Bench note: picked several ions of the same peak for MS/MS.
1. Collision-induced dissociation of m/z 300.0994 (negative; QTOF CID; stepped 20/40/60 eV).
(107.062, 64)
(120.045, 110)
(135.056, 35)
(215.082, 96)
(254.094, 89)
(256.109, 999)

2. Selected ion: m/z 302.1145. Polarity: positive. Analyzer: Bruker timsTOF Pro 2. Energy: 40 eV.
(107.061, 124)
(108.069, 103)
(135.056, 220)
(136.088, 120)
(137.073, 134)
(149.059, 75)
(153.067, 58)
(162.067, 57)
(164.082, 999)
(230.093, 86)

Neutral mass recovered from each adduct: 301.1067 from 300.0994 as [M-H]-, 301.1072 from 302.1145 as [M+H]+.
1. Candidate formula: C15H15N3O4
2. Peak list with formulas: from the [M+H]+ precursor, 164.082 C8H10N3O+; 137.073 C7H9N2O+; 136.088 C7H10N3+; 135.056 C7H7N2O+; 107.061 C6H7N2+
3. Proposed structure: CNc1ccc(C(=O)N2CCc3occc3C2C(=O)O)cn1
